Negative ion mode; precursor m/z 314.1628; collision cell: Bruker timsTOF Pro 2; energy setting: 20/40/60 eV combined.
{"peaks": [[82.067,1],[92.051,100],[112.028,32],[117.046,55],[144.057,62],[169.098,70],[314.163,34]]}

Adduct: [M-H]-
Neutral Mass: 315.1695
Formula: C16H21N5O2
Smiles: N(C(=O)c1cnn(-c2ccccc2)n1)C(CC(C)C)C(=O)NC
